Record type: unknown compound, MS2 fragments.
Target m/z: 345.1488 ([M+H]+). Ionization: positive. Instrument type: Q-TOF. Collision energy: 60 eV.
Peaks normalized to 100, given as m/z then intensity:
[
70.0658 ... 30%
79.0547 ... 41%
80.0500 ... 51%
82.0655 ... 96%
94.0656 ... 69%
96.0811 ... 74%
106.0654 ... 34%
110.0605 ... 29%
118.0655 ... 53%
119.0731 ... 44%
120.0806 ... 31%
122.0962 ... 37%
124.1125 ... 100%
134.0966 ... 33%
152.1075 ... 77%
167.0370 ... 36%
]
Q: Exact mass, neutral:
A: 344.1404
Q: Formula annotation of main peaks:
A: 152.1075 C9H14NO+; 124.1125 C8H14N+; 96.0811 C6H10N+; 94.0656 C6H8N+; 82.0655 C5H8N+
Q: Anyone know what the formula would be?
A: C18H21ClN4O
Q: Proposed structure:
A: c1(-n2cccn2)c(Cl)cccc1NC(=O)C1CCN(C2CC2)CC1
